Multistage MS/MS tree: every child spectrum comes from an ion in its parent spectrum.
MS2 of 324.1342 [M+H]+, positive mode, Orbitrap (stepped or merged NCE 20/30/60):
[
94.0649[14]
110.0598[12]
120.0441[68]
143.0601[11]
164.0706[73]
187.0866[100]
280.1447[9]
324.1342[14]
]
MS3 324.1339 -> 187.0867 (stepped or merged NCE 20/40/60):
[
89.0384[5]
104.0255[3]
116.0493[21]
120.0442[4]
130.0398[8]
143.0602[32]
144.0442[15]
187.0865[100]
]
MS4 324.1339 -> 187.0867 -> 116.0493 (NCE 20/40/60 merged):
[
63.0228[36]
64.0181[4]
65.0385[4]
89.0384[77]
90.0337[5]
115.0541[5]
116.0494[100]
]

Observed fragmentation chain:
C18H18N3O3+ -(C7H7NO2)-> C11H11N2O+ -(C3H5NO)-> C8H6N+
Question: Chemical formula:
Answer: C18H17N3O3
Question: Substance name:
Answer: 2-(2-methyl-4-oxo-3(4H)-quinazolinyl)ethyl 6-methylnicotinate
Question: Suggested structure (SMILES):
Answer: Cc1ccc(C(=O)OCCn2c(C)nc3ccccc3c2=O)cn1
